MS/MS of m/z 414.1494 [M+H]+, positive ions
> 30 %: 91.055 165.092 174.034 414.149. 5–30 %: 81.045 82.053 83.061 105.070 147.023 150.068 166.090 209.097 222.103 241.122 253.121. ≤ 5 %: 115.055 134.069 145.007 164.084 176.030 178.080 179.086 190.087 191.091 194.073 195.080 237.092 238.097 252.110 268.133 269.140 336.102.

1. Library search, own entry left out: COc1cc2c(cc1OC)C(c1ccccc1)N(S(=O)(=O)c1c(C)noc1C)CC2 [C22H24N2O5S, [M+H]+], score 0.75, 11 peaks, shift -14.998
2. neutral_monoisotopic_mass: 413.1409
3. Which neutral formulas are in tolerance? C12H23F4N3O8 (0.0 ppm), C18H22ClF2N5O2 (-2.1 ppm), C21H23N3O4S (+2.9 ppm), C20H26F2NO2PS (+7.6 ppm); 161 CHNOPSFCl formulas within 10 ppm
4. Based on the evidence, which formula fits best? C21H23N3O4S
5. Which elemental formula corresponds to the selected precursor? C21H24N3O4S+
6. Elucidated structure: c1ccccc1C1c2cc(OC)c(OC)cc2CCN1S(=O)(=O)c1ccnn1C
7. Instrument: Bruker timsTOF Pro 2
8. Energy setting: stepped 20/40/60 eV
9. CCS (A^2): 197.2
